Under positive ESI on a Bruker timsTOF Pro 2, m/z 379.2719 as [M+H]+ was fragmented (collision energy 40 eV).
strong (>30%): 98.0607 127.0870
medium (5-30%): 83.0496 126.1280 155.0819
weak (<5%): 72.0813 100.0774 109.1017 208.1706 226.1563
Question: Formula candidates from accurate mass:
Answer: C19H39ClN2O3 (-0.8 ppm), C17H35FN4O4 (+1.0 ppm), C18H31FN8 (-2.5 ppm), C20H34N4O3 (+4.1 ppm), C17H36ClFN6 (-7.3 ppm); 19 CHNOPSFCl formulas within 10 ppm
Question: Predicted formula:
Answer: C20H34N4O3
Question: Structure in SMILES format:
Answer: CC1CC1C(=O)NCC1CCC(CNC(=O)CNC(=O)N2CCCC2)CC1
